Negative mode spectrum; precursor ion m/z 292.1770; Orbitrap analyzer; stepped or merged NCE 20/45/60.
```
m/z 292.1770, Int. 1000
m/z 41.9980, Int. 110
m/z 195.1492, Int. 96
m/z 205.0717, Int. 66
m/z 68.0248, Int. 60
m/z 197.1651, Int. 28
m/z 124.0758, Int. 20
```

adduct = [M-H]-
formula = C14H23N5O2
fragments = 68.0248 C2H2N3-; 41.9980 CNO-
diagnostic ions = 41.9980 = cyanate
smiles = CC(C)C(C)NC(=O)C1CCN(C(=O)c2cn[nH]n2)CC1
